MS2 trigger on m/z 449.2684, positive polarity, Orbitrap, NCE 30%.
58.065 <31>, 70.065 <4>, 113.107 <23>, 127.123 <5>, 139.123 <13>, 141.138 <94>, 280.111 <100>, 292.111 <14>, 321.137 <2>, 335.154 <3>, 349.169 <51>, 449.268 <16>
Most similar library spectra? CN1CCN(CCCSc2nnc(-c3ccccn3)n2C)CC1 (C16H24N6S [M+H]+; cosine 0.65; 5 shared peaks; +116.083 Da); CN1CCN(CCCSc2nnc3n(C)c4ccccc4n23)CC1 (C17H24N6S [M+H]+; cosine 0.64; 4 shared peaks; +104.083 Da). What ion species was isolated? [M+H]+. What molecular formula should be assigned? C22H36N6O2S. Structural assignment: N1(CCCN(C)c2nc(CN(C)C)nc3sc(C(=O)OCC)c(C)c23)CCN(C)CC1.
